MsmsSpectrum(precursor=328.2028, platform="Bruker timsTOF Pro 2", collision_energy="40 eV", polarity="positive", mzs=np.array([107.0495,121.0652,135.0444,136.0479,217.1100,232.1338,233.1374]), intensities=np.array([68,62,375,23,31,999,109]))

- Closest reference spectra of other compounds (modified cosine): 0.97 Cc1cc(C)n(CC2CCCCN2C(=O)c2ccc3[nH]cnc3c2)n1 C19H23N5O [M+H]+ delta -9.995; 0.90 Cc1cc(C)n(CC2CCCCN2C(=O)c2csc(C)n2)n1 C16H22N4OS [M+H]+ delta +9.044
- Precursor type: [M+H]+
- Formulas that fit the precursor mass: C19H25N3O2 (+2.6 ppm), C14H25F4N3O (+6.6 ppm), C12H30FN5S2 (+8.7 ppm), C12H30N3O5P (+9.8 ppm); 28 CHNOPSFCl formulas within 10 ppm
- Deduce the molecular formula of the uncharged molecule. C19H25N3O2
- What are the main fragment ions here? 232.1338 C14H18NO2+, 217.1100 C13H15NO2+, 135.0444 C8H7O2+, 107.0495 C7H7O+
- Notes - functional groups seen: amide; methoxy; benzene ring; piperidine; pyrazole
- What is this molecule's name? 2-[(3,5-dimethyl-1H-pyrazol-1-yl)methyl]-1-(3-methoxybenzoyl)piperidine
- Which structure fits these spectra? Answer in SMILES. COc1cccc(C(=O)N2CCCCC2Cn2nc(C)cc2C)c1
